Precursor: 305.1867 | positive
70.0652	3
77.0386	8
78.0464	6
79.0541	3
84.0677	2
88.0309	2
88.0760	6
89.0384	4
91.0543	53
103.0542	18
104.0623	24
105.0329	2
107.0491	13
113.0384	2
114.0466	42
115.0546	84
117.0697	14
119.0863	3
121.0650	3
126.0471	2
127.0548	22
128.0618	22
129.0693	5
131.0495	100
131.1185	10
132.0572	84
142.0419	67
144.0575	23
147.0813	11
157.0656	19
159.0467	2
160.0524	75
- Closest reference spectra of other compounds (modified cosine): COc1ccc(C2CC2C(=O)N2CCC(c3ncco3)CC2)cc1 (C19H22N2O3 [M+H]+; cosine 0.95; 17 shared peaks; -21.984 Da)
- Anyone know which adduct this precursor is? [M+H]+
- Identify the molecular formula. C17H24N2O3
- Which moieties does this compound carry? amide; alcohol; methoxy; tertiary amine; benzene ring; piperazine
- Proposed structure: COc1ccc(C2CC2C(=O)N2CCN(CCO)CC2)cc1
- Name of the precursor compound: 2-{4-[2-(4-methoxyphenyl)cyclopropanecarbonyl]piperazin-1-yl}ethan-1-ol
- Which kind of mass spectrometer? Bruker timsTOF Pro 2
- CE: 60 eV
- CCS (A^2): 183.4
